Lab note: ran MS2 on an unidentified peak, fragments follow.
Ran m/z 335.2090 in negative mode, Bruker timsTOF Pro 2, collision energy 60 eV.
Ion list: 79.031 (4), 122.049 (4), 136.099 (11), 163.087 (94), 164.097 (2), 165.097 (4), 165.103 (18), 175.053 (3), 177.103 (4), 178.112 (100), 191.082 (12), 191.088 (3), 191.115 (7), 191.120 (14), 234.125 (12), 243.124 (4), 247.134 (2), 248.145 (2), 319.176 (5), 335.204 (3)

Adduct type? [M-H]-
Provide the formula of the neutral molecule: C17H28N4O3
What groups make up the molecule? amide; methoxy; tertiary amine; piperazine; pyrimidine
SMILES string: COCCN1CCN(C(=O)c2c(C)nc(C(C)(C)C)[nH]c2=O)CC1
